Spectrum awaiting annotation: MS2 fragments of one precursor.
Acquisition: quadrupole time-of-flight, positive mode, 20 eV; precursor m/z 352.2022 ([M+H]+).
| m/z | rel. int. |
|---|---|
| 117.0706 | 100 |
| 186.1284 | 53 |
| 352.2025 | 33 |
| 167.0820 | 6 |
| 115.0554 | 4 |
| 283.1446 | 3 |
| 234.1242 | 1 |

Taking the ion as [M+H]+, the neutral mass is 352.2022 - 1.0073 = 351.1949 Da.
formula_candidates=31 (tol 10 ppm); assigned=C21H25N3O2; error=+0.7 ppm; rdbe=11
Explaining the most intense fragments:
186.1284 C13H16N+, loss of C8H10N2O2
167.0820 C8H11N2O2+, loss of C13H15N
117.0706 C9H9+, loss of C12H17N3O2
115.0554 C9H7+, loss of C12H19N3O2
Annotation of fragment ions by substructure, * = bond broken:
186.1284 *C1CCN(CC=Cc2ccccc2)C1
167.0820 *Oc1ccnc(CNC(C)=O)c1
117.0706 *CC=Cc1ccccc1
115.0554 *CC=Cc1ccccc1
Note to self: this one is CC(=O)NCc1cc(OC2CCN(CC=Cc3ccccc3)C2)ccn1, C21H25N3O2.
